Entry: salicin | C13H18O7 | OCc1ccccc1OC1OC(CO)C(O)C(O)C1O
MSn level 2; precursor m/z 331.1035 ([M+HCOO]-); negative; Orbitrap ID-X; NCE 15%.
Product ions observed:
	m/z 44.998 intensidad 573 (CHO2-)
	m/z 123.045 intensidad 999 (C7H7O2-)
	m/z 285.097 intensidad 130 (C13H17O7-)
	m/z 331.102 intensidad 74
